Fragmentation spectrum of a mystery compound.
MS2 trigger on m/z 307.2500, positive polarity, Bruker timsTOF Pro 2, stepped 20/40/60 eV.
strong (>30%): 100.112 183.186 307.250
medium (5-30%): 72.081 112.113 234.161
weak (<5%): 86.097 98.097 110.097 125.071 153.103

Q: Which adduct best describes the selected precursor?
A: [M+H]+
Q: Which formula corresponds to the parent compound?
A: C17H30N4O
Q: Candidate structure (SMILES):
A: CCN(CC)CCN1CCCCC1c1nnc(C2CCC2)o1
